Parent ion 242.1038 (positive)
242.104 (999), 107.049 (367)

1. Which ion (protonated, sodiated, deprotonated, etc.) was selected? [M+H]+
2. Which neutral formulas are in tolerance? C12H11N5O (+0.7 ppm), C9H20FNOS2 (-2.1 ppm), C12H19NS2 (+2.6 ppm); 5 CHNOPSFCl formulas within 5 ppm
3. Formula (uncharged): C12H11N5O
4. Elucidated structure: Oc1cccc(CNc2ncnc3nc[nH]c23)c1
5. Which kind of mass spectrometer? Orbitrap ID-X
6. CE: NCE 20%
